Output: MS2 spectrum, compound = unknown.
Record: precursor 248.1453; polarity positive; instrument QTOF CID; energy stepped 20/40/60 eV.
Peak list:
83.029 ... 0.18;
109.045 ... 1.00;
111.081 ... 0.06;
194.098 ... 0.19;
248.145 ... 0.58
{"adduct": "[M+H-NH3]+", "formula": "C15H21FN2O", "name": "4-amino-N-cyclobutyl-N-[(2-fluorophenyl)methyl]butanamide", "smiles": "NCCCC(=O)N(Cc1ccccc1F)C1CCC1"}
